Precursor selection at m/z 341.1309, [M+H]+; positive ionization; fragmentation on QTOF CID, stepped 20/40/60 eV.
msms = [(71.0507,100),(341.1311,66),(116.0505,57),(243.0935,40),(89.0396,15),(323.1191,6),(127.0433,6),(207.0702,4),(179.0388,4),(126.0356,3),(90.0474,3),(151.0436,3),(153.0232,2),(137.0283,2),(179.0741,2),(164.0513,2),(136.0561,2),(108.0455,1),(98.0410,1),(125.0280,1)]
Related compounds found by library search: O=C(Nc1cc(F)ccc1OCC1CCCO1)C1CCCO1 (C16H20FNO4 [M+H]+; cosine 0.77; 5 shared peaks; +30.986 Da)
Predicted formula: C19H17FN2O3
Structure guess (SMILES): N#Cc1cccc(COc2ccc(NC(=O)C3CCCO3)cc2F)c1
